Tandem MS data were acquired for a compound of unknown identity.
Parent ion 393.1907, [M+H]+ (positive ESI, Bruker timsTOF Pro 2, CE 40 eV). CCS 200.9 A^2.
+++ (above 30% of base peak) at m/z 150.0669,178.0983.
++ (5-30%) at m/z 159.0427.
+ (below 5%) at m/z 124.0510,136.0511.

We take [M+H]+, so the intact neutral weighs 393.1907 - 1.0073 = 392.1834 Da.
Taking C20H23F3N4O from the 95 candidates at 10 ppm (+2.6 ppm error, RDBE 10).
Working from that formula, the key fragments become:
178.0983 C9H12N3O+, loss of C11H12F3N
159.0427 C8H6F3+, loss of C12H18N4O
150.0669 C7H8N3O+, loss of C13H16F3N
Interpreted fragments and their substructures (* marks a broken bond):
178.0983 *C(=O)Nc1cc(C2CCC2)nn1C
159.0427 *Cc1ccc(C(F)(F)F)cc1
The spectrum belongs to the C20H23F3N4O compound Cn1nc(C2CCC2)cc1NC(=O)N(Cc1ccc(C(F)(F)F)cc1)C1CC1.
